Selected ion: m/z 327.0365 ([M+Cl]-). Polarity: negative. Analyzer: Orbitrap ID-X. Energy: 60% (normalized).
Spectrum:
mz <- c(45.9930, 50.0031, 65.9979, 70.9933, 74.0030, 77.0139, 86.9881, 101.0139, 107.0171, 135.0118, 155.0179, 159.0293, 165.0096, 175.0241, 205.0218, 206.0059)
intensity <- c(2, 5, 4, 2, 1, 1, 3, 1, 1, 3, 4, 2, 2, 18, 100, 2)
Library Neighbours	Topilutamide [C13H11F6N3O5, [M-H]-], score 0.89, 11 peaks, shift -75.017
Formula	C11H11F3N2O4
Smiles	O=[N+]([O-])c1ccc(NC(=O)C(C)(C)O)cc1C(F)(F)F
Name	Hydroxyflutamide
